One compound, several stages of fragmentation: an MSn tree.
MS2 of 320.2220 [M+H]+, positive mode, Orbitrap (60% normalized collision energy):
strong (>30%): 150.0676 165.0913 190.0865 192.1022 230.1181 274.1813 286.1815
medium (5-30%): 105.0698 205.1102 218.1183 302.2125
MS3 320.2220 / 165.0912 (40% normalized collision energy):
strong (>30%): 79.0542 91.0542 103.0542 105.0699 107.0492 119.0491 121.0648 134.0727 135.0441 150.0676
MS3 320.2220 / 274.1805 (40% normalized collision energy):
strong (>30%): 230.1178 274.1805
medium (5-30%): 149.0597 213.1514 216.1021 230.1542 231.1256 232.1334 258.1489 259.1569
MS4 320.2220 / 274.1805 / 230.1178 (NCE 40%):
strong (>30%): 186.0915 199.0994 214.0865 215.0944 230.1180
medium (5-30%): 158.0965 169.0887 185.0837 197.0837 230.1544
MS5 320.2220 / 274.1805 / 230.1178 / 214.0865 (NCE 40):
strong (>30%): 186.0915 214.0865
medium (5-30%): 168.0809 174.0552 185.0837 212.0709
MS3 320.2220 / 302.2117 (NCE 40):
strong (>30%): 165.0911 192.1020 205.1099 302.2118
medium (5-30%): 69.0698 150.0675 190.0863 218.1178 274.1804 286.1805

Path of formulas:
C19H30NO3+, minus C9H17NO gives C10H13O2+
C19H30NO3+, minus C2H6O gives C17H24NO2+, minus C3H8 gives C14H16NO2+, minus CH4 gives C13H12NO2+
C19H30NO3+, minus H2O gives C19H28NO2+
FORMULA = C19H29NO3
CLASS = Tetrahydroisoquinolines
SMILES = OC1CC2c3cc(OC)c(OC)cc3CCN2CC1CC(C)C
